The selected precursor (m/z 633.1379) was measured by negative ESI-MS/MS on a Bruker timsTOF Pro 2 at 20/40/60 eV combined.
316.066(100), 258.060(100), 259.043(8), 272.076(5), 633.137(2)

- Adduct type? [2M-H]-
- Provide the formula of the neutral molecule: C16H15NO4S
- Library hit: rac-2-{3-[(1R,2R)-2-(thiophen-3-yl)cyclopropaneamido]phenoxy}acetic acid
- Annotation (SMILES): O=C(O)COc1cccc(NC(=O)C2CC2c2ccsc2)c1
